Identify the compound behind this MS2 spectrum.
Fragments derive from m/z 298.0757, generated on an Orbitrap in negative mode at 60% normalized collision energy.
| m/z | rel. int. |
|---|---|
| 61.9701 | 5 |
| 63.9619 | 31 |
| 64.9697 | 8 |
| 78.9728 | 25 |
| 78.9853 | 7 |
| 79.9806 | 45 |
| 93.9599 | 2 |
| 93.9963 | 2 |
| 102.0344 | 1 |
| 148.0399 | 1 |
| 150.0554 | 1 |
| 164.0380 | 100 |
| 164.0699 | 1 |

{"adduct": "[M-H]-", "formula": "C13H17NO5S", "smiles": "O=C(O)c1cccc(CNS(=O)(=O)CC2CCCO2)c1"}
